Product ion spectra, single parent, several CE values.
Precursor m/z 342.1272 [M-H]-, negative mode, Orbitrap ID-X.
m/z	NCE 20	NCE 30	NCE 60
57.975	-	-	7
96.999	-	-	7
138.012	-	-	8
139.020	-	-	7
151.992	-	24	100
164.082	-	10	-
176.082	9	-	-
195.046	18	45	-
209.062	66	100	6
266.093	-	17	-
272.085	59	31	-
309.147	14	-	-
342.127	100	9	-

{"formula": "C18H21N3O2S", "smiles": "Cc1ccc(C(=O)CSc2ccc(NC(=O)C(C)C)nn2)c(C)c1"}
